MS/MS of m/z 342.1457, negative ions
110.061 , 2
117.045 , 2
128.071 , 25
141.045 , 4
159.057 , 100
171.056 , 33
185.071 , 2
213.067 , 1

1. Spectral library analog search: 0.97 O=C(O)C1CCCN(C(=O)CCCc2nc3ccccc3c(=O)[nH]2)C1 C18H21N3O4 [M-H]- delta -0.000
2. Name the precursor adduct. [M-H]-
3. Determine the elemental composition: C18H21N3O4
4. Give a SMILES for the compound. O=C(CCCc1nc2ccccc2c(=O)[nH]1)NC1CCC(C(=O)O)C1
5. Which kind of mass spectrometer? Bruker timsTOF Pro 2
6. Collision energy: 60 eV
7. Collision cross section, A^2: 181.0
